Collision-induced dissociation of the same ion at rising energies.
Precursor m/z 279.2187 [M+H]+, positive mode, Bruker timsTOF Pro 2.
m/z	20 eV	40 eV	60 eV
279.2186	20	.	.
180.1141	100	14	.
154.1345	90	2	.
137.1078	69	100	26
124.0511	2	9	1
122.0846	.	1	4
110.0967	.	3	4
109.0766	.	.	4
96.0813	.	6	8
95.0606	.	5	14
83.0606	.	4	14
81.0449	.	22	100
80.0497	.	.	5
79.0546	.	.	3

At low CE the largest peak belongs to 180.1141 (C9H14N3O+); by high CE, 81.0449 (C4H5N2+) is largest.
1. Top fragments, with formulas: 180.1141 C9H14N3O+; 154.1345 C8H16N3+; 137.1078 C8H13N2+; 95.0606 C5H7N2+; 83.0606 C4H7N2+; 81.0449 C4H5N2+
2. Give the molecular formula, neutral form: C15H26N4O
3. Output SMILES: CC(C)Cn1ccnc1CNC(=O)NC1CCCC1C
